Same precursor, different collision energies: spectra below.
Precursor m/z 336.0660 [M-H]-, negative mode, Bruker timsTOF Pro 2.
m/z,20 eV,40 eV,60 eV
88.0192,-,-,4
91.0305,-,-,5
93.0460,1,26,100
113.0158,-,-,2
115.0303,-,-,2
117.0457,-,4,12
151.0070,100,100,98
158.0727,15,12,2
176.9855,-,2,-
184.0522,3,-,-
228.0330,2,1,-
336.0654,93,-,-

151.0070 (C7H4ClN2-) rules the low-energy spectrum, and 93.0460 (C5H5N2-) rules the high-energy one.
{"fragments": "158.0727 C9H8N3-, 151.0070 C7H4ClN2-, 117.0457 C7H5N2-, 93.0460 C5H5N2-", "formula": "C17H12ClN5O", "smiles": "Cc1c(C(=O)Nc2ccc(Cl)c(C#N)c2)cnn1-c1ccccn1", "name": "N-(4-chloro-3-cyanophenyl)-5-methyl-1-(pyridin-2-yl)-1H-pyrazole-4-carboxamide"}
